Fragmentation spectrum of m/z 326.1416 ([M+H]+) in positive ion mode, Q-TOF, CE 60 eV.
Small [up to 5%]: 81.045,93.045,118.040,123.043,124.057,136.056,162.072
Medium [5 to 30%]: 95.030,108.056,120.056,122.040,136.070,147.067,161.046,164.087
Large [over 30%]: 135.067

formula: C17H16FN5O
smiles: O=C(Nc1nc2cnccc2[nH]1)C1CCN(c2ccccc2F)C1
